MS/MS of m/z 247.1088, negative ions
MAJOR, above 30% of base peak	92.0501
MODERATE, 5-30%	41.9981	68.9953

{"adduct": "[M-H]-", "neutral_mass": "248.1161", "candidate_formulas": "C13H16N2O3 (-0.1 ppm), C8H17ClN6O (+3.4 ppm), C10H17FN2O4 (-4.7 ppm); 5 CHNOPSFCl formulas within 5 ppm", "formula": "C13H16N2O3", "fragments": "92.0501 C6H6N-; 41.9981 CNO-", "diagnostic_ions": "41.9981 = cyanate", "groups": "carboxylic acid; amide; pyridine", "smiles": "Cc1ccc(C(=O)NC2CCC(C(=O)O)C2)cn1", "instrument": "Orbitrap ID-X", "collision_energy": "NCE 60"}
